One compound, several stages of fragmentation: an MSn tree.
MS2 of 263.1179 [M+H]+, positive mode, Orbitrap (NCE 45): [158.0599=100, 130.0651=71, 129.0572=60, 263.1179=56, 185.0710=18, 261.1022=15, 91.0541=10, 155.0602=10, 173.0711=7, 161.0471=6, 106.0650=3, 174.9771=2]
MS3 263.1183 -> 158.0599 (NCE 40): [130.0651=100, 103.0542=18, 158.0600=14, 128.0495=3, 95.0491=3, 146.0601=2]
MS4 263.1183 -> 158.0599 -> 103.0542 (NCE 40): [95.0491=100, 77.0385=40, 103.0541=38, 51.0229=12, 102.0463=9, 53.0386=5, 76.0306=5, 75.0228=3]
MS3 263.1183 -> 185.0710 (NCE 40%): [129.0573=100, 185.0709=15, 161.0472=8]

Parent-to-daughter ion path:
C17H15N2O+ -(C7H7N)-> C10H8NO+ -(C2HNO)-> C8H7+
C17H15N2O+ -(C6H6)-> C11H9N2O+
{"formula": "C17H14N2O", "smiles": "O=C(NCc1ccccc1)c1ccc2ncccc2c1", "name": "N-benzylquinoline-6-carboxamide"}
